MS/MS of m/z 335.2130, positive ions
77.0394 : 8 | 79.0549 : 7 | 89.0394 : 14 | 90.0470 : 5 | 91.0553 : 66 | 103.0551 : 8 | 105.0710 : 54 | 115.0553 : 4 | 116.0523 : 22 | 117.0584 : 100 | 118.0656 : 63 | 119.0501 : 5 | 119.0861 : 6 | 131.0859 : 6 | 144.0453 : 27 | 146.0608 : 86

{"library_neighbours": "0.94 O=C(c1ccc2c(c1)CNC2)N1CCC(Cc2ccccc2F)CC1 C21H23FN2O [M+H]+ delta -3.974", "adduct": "[M+H]+", "neutral_mass": "334.2045", "candidate_formulas": "C21H31ClO (-1.9 ppm), C14H28ClFN6 (+2.8 ppm), C22H26N2O (+3.6 ppm), C17H32FO3P (-4.7 ppm), C18H32ClFO2 (-5.3 ppm); 18 CHNOPSFCl formulas within 10 ppm", "formula": "C22H26N2O", "precursor_ion": "C22H27N2O+", "fragments": "146.0608 C9H8NO+, 144.0453 C9H6NO+, 118.0656 C8H8N+, 117.0584 C8H7N+, 116.0523 C8H6N+, 105.0710 C8H9+, 91.0553 C7H7+, 89.0394 C7H5+", "diagnostic_ions": "91.0553 = benzyl/tropylium, 77.0394 = phenyl", "groups": "amide, secondary amine, benzene ring, pyrrolidine", "smiles": "Cc1cccc(CC2(C)CCCN2C(=O)c2ccc3c(c2)CNC3)c1", "instrument": "Bruker timsTOF Pro 2", "collision_energy": "60 eV", "ccs": "183.3"}
